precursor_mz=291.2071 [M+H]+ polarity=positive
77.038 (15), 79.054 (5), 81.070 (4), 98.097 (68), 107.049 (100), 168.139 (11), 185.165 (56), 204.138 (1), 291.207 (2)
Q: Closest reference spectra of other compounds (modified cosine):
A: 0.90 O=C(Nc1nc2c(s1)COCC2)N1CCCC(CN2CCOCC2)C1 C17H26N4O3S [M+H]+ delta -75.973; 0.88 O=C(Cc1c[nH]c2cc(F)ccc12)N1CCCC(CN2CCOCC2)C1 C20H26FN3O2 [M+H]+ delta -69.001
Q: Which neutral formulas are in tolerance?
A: C17H26N2O2 (+1.4 ppm), C15H31O3P (-4.3 ppm), C16H31ClO2 (-4.9 ppm), C10H23FN8O (+6.7 ppm); 8 CHNOPSFCl formulas within 10 ppm
Q: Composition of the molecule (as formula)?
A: C17H26N2O2
Q: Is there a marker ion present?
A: 107.049 = hydroxybenzyl; 77.038 = phenyl
Q: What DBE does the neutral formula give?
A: 6
Q: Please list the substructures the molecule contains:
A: amide; phenol; secondary amine; benzene ring
Q: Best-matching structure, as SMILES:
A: c1cc(O)ccc1CNC1(C(=O)NCCC)CCCCC1
Q: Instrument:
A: Bruker timsTOF Pro 2
Q: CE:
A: 20/40/60 eV combined
Q: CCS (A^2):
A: 176.3
